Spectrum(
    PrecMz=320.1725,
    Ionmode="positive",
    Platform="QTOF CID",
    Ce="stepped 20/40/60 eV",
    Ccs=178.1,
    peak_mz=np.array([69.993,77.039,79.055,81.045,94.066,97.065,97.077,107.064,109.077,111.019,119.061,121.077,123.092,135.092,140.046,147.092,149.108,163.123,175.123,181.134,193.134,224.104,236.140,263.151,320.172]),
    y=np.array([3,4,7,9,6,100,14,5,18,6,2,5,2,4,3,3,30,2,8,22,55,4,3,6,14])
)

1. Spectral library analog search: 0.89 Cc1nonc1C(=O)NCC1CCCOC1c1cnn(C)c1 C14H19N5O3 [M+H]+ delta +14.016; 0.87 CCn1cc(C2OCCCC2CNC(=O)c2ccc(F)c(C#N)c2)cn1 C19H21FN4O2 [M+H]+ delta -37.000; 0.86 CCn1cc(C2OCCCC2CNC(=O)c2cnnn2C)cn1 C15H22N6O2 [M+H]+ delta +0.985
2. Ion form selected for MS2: [M+H]+
3. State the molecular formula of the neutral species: C15H21N5O3
4. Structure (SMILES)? CCn1cc(C2OCCCC2CNC(=O)c2nonc2C)cn1
